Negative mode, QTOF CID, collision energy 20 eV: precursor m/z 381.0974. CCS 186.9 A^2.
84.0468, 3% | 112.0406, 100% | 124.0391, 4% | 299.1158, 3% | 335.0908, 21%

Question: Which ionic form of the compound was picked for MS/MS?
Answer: [M+HCOO]-
Question: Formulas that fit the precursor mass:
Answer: C15H17ClN4O3 (+0.8 ppm), C14H25O3PS2 (+2.7 ppm), C13H16ClF3N4O (+8.1 ppm); 92 CHNOPSFCl formulas within 10 ppm
Question: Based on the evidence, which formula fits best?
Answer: C15H17ClN4O3
Question: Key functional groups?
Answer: amide; lactam; pyridine; aryl chloride
Question: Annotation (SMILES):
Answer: C1(C(=O)NC)CC(=O)N(C2CN(C(=O)c3cncc(Cl)c3)C2)C1
